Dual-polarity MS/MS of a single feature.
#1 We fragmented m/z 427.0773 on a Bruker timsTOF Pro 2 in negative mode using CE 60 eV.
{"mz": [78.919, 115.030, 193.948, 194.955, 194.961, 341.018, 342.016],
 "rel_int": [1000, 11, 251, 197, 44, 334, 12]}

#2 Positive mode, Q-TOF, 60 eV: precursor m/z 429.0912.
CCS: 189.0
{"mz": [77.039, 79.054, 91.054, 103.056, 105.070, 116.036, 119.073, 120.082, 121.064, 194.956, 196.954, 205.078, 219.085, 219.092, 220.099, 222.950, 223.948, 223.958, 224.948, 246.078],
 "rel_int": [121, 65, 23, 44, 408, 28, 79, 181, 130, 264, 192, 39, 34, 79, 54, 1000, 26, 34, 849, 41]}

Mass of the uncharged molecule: 428.0846 from 427.0773 as [M-H]-, 428.0839 from 429.0912 as [M+H]+.
FORMULA	C20H21BrN4O2
FRAGMENTS	from the [M+H]+ precursor, 222.950 C8H4BrN2O+; 194.956 C7H4BrN2+; 120.082 C8H10N+; 105.070 C8H9+; 77.039 C6H5+
SMILES	O=C(NCc1cccc(CN2CCOCC2)c1)c1cc(Br)cc2[nH]cnc12
